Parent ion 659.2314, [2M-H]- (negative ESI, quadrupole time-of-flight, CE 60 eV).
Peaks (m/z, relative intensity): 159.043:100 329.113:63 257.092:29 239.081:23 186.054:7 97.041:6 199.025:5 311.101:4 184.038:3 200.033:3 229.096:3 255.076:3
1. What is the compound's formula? C15H17F3N2O3
2. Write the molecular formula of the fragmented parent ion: C30H33F6N4O6-
3. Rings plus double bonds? 7
4. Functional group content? carboxylic acid, lactam, tertiary amine, benzene ring, piperazine, trifluoromethyl
5. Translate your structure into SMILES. O=C(O)CCN1CCN(Cc2ccc(C(F)(F)F)cc2)C(=O)C1
